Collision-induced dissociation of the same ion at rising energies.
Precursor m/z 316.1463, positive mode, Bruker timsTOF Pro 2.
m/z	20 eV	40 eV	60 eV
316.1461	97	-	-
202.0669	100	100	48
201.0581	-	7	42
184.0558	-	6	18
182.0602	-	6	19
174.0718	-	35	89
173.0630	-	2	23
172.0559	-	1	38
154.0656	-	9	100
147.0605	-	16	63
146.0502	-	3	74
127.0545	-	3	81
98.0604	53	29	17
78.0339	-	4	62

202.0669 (C12H9FNO+) rules the low-energy spectrum, and 154.0656 (C11H8N+) rules the high-energy one.
Q: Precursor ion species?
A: [M+H]+
Q: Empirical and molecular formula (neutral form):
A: C17H18FN3O2
Q: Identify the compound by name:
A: N-{[2-(3-fluorophenoxy)pyridin-3-yl]methyl}pyrrolidine-1-carboxamide
Q: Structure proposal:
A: O=C(NCc1cccnc1Oc1cccc(F)c1)N1CCCC1
